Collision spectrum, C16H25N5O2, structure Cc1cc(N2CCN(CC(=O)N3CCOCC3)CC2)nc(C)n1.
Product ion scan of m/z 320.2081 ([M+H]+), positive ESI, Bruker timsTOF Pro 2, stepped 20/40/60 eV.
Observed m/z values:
strong (>30%): 150.103 [C8H12N3+] 320.209 [C16H26N5O2+]
medium (5-30%): 107.061 [C6H7N2+] 108.069 [C6H8N2+] 109.077 [C6H9N2+] 123.093 [C7H11N2+] 136.088 [C7H10N3+] 176.119 [C10H14N3+] 205.145 [C11H17N4+]
weak (<5%): 82.065 [C5H8N+] 100.076 [C5H10NO+] 122.084 [C7H10N2+] 124.088 [C6H10N3+] 148.087 [C8H10N3+] 178.134 [C10H16N3+]
CCS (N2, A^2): 185.9
